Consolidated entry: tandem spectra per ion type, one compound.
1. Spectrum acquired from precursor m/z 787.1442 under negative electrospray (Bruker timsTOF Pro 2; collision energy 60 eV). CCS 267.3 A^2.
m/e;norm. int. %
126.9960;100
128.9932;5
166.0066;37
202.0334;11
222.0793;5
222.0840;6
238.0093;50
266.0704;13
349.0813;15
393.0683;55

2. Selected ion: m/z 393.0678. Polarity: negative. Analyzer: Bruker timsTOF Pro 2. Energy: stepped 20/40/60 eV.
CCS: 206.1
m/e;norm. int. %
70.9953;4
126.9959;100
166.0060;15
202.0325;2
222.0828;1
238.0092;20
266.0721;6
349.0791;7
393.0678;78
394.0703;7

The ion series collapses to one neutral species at 394.0757 from 787.1442 as [2M-H]-, 394.0751 from 393.0678 as [M-H]-.
{"formula": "C18H19ClN2O4S", "fragments": "from the [2M-H]- precursor, 202.0334 C11H8NOS-, 126.9960 C6H4ClO-", "smiles": "Cc1nc(COc2ccc(Cl)cc2)sc1C(=O)N1CCC(C)(C(=O)O)C1"}
